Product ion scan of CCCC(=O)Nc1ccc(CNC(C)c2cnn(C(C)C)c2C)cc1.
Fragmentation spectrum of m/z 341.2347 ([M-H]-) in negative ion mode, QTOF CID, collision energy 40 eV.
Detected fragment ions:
strong (>30%): 175.1004
medium (5-30%): 341.2347 [C20H29N4O-] 191.1212 189.1034 [C11H13N2O-] 132.0440 [C8H6NO-] 107.0612 [C6H7N2-]
weak (<5%): 229.1464 [C13H17N4-] 121.0800
